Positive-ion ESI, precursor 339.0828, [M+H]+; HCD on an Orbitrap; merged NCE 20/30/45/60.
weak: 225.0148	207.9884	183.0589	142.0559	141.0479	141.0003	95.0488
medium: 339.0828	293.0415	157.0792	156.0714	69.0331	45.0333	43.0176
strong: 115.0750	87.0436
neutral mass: 338.0759
formula: C15H18N2O3S2
fragments: 293.0415 C13H13N2O2S2+; 115.0750 C6H11O2+; 87.0436 C4H7O2+; 45.0333 C2H5O+; 43.0176 C2H3O+
neutral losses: C2H6O (ethanol) to 293.0415
smiles: CCOC(=O)CCCSc1nc2sc3c(c2c(=O)[nH]1)CCC3
